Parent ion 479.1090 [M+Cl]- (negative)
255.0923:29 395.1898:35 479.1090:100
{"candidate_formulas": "C12H26F2N2O13 (-1.6 ppm), C13H27ClFN8O2PS (+1.8 ppm), C24H25FO5S (-2.4 ppm); 131 CHNOPSFCl formulas within 5 ppm", "formula": "C24H25FO5S", "class": "Organic oxygen compounds > Organooxygen compounds > Carbohydrates and carbohydrate conjugates", "smiles": "Cc1ccc(C2OC(CO)C(O)C(O)C2O)cc1Cc1ccc(-c2ccc(F)cc2)s1", "name": "Canagliflozin", "instrument": "Orbitrap ID-X", "collision_energy": "NCE 15/20/60 merged"}
